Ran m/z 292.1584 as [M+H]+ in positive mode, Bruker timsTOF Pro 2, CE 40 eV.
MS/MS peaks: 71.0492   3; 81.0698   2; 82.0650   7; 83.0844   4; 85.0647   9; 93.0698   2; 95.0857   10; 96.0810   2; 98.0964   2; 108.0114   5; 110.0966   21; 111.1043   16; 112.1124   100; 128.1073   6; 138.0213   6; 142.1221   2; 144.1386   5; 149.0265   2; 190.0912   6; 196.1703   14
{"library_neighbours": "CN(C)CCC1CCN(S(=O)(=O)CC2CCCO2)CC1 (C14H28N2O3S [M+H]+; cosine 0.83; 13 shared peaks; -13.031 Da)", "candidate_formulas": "C13H25NO4S (+2.4 ppm), C8H20F3N5O3 (-2.4 ppm), C14H26FNS2 (+7.1 ppm), C17H17N5 (+9.4 ppm); 15 CHNOPSFCl formulas within 10 ppm", "formula": "C13H25NO4S", "smiles": "COCC1CCCN(S(=O)(=O)CC2CCCO2)CC1"}
